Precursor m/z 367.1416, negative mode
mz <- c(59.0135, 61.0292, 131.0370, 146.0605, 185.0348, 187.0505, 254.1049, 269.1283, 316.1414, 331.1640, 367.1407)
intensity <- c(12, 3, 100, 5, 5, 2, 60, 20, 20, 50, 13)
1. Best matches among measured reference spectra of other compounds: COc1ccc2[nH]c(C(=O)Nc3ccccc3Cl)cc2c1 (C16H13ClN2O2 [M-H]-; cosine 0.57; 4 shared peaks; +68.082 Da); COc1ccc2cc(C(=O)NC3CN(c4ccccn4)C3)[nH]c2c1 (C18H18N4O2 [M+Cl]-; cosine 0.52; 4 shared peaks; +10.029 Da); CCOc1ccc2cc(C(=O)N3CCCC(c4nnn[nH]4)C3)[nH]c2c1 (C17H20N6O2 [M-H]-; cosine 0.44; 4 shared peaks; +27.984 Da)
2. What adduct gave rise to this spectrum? [M+Cl]-
3. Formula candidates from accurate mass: C19H25FN2S (-0.1 ppm), C13H24F4N2O3 (-0.3 ppm), C12H25N6O3P (-1.1 ppm), C18H24N2O4 (-4.2 ppm); 18 CHNOPSFCl formulas within 5 ppm
4. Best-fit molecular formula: C18H24N2O4
5. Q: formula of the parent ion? C18H24ClN2O4-
6. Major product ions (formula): 331.1640 C18H23N2O4-; 316.1414 C17H20N2O4-; 185.0348 C10H5N2O2-; 146.0605 C9H8NO-; 59.0135 C2H3O2-
7. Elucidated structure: O(C)c1ccc2cc(C(=O)NCC3(OCCO)CCCC3)[nH]c2c1
8. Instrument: Orbitrap ID-X, MSn scans merged into one pseudo-MS2
9. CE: merged NCE 15/20/40/60
